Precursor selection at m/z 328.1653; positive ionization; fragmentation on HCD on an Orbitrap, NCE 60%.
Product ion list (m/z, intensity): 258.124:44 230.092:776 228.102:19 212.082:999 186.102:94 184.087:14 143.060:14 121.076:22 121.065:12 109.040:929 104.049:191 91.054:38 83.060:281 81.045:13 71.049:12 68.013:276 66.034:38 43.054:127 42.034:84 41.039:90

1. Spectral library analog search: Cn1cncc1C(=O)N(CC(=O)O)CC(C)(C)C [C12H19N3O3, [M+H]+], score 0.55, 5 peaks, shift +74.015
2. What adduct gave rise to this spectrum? [M+H]+
3. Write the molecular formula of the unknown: C18H21N3O3
4. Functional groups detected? ester; amide; benzene ring; pyrimidine
5. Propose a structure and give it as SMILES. CCOC(=O)c1c(C)nc(-c2ccccc2)nc1NC(=O)C(C)C
